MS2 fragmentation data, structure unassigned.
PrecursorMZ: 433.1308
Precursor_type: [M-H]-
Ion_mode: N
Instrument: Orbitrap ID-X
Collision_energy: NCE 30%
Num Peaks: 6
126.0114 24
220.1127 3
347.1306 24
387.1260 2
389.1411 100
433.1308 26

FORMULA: C25H23ClN2O3
CLASS: Phenylquinolines
SMILES: CC(=O)N1c2ccc(-c3ccc(C(=O)O)cc3)cc2C(Nc2ccc(Cl)cc2)CC1C
